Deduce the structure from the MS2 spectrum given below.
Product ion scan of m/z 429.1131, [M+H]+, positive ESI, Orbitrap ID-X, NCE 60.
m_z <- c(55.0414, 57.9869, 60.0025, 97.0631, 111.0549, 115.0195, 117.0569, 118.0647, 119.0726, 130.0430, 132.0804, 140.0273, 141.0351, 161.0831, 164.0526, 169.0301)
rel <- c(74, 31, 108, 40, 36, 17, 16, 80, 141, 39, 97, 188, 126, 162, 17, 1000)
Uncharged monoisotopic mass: 428.1074
How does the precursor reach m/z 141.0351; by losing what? C16H15ClNO2
Determine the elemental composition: C21H21ClN4O2S
Which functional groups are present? amide, thioether, benzene ring, aryl chloride
Identify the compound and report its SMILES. Cc1cc(OCc2nnc(SCC(=O)N3CCc4ccccc43)n2C)ccc1Cl
